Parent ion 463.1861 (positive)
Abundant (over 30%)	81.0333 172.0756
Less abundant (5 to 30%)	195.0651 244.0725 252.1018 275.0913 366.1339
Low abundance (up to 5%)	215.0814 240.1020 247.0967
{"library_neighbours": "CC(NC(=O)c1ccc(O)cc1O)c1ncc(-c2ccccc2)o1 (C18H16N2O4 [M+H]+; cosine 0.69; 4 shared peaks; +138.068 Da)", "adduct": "[M+H]+", "neutral_mass": "462.1791", "formula": "C26H26N2O6", "smiles": "COc1cc(C(=O)N(Cc2ccco2)Cc2cc3ccc(C)cc3[nH]c2=O)cc(OC)c1OC", "instrument": "Orbitrap ID-X", "collision_energy": "30% (normalized)"}
